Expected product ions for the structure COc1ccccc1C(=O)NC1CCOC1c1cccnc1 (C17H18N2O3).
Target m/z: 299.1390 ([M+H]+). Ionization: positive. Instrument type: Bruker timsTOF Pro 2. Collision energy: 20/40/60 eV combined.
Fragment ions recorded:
77.039:21 79.042:3 80.050:6 92.026:6 103.055:3 108.045:4 121.065:2 130.066:4 131.049:6 135.045:100 148.076:29 299.140:63
Collision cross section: 173.0
